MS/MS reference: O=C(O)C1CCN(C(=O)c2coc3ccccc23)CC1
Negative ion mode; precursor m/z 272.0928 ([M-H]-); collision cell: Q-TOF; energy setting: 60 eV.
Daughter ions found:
117.0348 100
169.0640 7
89.0387 7
157.0654 6
166.0648 4
93.0334 4
145.0666 3
168.0582 3
